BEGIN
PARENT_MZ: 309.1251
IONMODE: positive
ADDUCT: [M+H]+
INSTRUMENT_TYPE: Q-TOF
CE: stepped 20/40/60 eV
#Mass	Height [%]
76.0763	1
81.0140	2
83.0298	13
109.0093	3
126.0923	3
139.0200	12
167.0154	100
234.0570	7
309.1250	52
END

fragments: 234.0570 C12H9FNO3+, 167.0154 C8H4FO3+, 139.0200 C7H4FO2+, 83.0298 C5H4F+
formula: C15H17FN2O4
rdbe: 8
name: rac-(4aR,7aS)-6-(5-fluoro-1,3-dioxaindane-4-carbonyl)-4-methyl-octahydropyrrolo[3,4-b][1,4]oxazine
smiles: CN1CCOC2CN(C(=O)c3c(F)ccc4c3OCO4)CC21
